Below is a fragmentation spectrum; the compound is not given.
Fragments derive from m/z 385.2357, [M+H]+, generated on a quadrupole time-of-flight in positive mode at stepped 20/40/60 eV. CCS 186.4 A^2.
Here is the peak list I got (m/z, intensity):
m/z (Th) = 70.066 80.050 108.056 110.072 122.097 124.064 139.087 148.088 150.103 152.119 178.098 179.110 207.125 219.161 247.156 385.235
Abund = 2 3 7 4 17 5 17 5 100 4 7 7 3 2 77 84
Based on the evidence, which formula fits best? C20H28N6O2. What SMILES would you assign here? CN(C)c1ncccc1OC1CCN(C2CCCN(c3cnn(C)c3)C2=O)C1.
